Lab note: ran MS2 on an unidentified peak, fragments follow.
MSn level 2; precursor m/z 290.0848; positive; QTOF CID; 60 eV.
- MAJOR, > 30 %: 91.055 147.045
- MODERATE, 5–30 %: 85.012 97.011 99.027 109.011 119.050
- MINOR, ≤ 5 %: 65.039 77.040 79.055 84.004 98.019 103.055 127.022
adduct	[M+H]+
formula	C15H15NO3S
name	N-[2-hydroxy-1-(thiophen-3-yl)ethyl]-2,3-dihydro-1-benzofuran-7-carboxamide
smiles	O=C(NC(CO)c1ccsc1)c1cccc2c1OCC2
